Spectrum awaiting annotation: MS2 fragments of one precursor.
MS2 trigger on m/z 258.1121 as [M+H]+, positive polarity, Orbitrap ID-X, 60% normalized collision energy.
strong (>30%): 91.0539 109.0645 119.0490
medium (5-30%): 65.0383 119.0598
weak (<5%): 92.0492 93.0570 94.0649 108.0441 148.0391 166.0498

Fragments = 166.0498 C8H8NO3+; 119.0490 C8H7O+; 93.0570 C6H7N+; 91.0539 C7H7+; 65.0383 C5H5+
Formula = C15H15NO3
Class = Organic oxygen compounds > Organooxygen compounds > Carbonyl compounds
Groups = carboxylic acid; ketone; benzene ring
Smiles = c1(C)ccc(C(=O)c2ccc(CC(=O)O)n2C)cc1
Name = tolmetin
